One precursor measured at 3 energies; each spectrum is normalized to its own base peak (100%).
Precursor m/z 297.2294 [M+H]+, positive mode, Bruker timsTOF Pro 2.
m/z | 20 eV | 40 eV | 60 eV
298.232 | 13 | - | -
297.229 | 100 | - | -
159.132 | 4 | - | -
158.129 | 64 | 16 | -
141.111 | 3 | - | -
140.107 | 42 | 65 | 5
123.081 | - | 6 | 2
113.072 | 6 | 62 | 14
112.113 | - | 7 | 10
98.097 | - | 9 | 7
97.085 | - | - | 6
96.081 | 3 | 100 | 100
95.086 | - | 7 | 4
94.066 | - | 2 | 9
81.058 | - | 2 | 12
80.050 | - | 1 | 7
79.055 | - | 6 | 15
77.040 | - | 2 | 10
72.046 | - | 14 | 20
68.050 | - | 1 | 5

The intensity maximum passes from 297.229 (C15H29N4O2+) at low energy to 96.081 (C6H10N+) at high energy.
1. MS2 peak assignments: 158.129 C7H16N3O+, 140.107 C8H14NO+, 113.072 C5H9N2O+, 96.081 C6H10N+, 81.058 C5H7N+, 79.055 C6H7+, 77.040 C6H5+, 72.046 C3H6NO+
2. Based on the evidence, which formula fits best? C15H28N4O2
3. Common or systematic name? 4-[2-(azepan-4-yl)acetyl]-N,N-dimethylpiperazine-1-carboxamide
4. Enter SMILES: C1CN(C(=O)N(C)C)CCN1C(=O)CC1CCCNCC1
